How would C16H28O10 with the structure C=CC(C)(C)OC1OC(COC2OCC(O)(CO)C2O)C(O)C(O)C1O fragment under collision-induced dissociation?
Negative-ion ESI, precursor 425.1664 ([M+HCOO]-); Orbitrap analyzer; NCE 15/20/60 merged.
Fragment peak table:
(44.998 6) (CHO2-)
(55.019 3) (C3H3O-)
(59.013 19) (C2H3O2-)
(71.013 24) (C3H3O2-)
(73.029 11) (C3H5O2-)
(83.013 3) (C4H3O2-)
(85.029 13) (C4H5O2-)
(89.024 5) (C3H5O3-)
(95.013 2) (C5H3O2-)
(99.008 4) (C4H3O3-)
(101.024 13) (C4H5O3-)
(113.024 8) (C5H5O3-)
(247.118 7) (C11H19O6-)
(379.158 100) (C16H27O10-)
(425.165 3)
